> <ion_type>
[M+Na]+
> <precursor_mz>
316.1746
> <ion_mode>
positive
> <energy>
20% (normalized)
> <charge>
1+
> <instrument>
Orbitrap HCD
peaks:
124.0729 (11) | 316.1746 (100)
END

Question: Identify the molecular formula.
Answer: C14H23N5O2
Question: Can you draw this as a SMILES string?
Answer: COC1CCN(C(=O)Nc2ncn(C3CCCCC3)n2)C1
